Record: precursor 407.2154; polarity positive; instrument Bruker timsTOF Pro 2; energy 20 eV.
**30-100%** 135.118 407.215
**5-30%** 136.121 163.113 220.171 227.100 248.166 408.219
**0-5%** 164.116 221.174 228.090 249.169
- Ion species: [M+H]+
- Possible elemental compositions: C22H28F2N2O3 (+3.3 ppm), C16H33F3N2O4S (-7.9 ppm), C15H33F2N2O6P (+9.1 ppm); 91 CHNOPSFCl formulas within 10 ppm
- Anyone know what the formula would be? C22H28F2N2O3
- Elemental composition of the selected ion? C22H29F2N2O3+
- Fragment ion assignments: 227.100 C11H13F2N2O+
- Identify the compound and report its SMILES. O=C(CCCNC(=O)C12CC3CC(CC(C3)C1)C2)Nc1ccccc1OC(F)F
